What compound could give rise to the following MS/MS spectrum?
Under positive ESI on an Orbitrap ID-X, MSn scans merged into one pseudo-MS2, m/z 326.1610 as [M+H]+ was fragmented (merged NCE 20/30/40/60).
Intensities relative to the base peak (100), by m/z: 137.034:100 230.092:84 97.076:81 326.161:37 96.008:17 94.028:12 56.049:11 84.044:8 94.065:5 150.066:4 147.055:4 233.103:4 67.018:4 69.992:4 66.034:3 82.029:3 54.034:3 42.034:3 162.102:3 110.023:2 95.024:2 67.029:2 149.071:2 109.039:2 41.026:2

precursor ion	C17H20N5O2+
fragments	230.092 C12H12N3O2+; 137.034 C6H5N2O2+; 97.076 C5H9N2+
formula	C17H19N5O2
groups	amide, urea, benzene ring, pyrazole
smiles	CC1=C(C(=O)Nc2ccccc2)C(c2cn(C)nc2C)NC(=O)N1
